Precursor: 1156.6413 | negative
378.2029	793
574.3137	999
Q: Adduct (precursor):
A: [M+HCOO]-
Q: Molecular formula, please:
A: C57H89N7O15
Q: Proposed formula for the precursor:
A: C58H90N7O17-
Q: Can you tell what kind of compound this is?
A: Organic acids and derivatives > Peptidomimetics
Q: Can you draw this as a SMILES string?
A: C(C)(C)CC(C(=O)NC1C(=O)NC(C(C)CC)C(O)CC(=O)OC(C(C)C)C(=O)C(C)C(=O)NC(CC(C)C)C(=O)N2CCCC2C(=O)N(C)C(Cc2ccc(OC)cc2)C(=O)OC1C)N(C)C(=O)C1CCCN1C(=O)C(C)O
Q: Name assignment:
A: Didemnin B
Q: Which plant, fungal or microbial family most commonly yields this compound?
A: Didemnidae
Q: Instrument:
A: Orbitrap ID-X
Q: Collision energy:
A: NCE 20
